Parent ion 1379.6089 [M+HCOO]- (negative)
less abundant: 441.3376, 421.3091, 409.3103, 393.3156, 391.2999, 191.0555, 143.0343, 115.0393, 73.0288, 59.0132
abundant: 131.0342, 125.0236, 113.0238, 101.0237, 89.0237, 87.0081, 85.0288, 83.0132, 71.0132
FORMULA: C63H98O30
FRAGMENTS: 131.0342 C5H7O4-; 125.0236 C6H5O3-; 113.0238 C5H5O3-; 101.0237 C4H5O3-; 89.0237 C3H5O3-; 87.0081 C3H3O3-; 85.0288 C4H5O2-; 71.0132 C3H3O2-
CLASS: Lipids and lipid-like molecules > Prenol lipids > Triterpenoids
SMILES: CC1OC2OC3C(OCC(O)C3O)OC(=O)C34CCC(C)(C)CC3C3=CCC5C6(C)CC(O)C(OC7OC(CO)C(O)C(O)C7OC7OCC(OC(=O)CC(C)(O)CC(=O)OC1C(OC1OCC(O)C(O)C1O)C2O)C(O)C7O)C(C)(CO)C6CCC5(C)C3(C)CC4O
NAME: Tubeimoside II
REPORTED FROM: Bolbostemma paniculatum
INSTRUMENT: Orbitrap ID-X
COLLISION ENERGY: stepped or merged NCE 15/20/60
